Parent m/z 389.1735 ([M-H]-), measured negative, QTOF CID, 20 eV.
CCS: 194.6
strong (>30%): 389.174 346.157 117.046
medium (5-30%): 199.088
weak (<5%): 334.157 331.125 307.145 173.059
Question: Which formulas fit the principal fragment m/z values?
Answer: 199.088 C12H11N2O-; 173.059 C7H5N6-
Question: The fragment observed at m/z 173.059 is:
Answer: C7H5N6-
Question: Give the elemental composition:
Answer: C21H22N6O2
Question: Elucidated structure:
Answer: C1CC(C(=O)NCc2nnnn2-c2ccccc2)N(Cc2ccc(C)cc2)C1=O
